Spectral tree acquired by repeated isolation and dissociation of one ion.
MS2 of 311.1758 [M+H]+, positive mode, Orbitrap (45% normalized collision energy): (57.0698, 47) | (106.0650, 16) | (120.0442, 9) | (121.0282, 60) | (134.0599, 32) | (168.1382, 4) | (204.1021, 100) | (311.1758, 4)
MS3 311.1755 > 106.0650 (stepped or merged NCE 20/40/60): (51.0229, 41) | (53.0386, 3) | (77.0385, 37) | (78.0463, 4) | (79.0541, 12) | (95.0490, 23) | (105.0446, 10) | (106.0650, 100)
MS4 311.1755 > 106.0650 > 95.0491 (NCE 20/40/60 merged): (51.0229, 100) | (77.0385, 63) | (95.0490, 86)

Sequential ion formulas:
C19H23N2O2+ -(C12H15NO2)-> C7H8N+
- MolecularFormula: C19H22N2O2
- Report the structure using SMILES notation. CN(C(=O)c1ccc(NC(=O)C(C)(C)C)cc1)c1ccccc1
- Compound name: 4-[(2,2-dimethylpropanoyl)amino]-N-methyl-N-phenylbenzamide
